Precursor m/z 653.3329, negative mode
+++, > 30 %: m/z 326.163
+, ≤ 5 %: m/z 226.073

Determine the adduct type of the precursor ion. [2M-H]-. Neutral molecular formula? C17H21N5O2. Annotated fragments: 326.163 C17H20N5O2-. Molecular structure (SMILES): CC(C)C(CO)CNc1nc2c(cnn2-c2ccccc2)c(=O)[nH]1. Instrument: Bruker timsTOF Pro 2. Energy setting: 40 eV. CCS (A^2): 265.0.
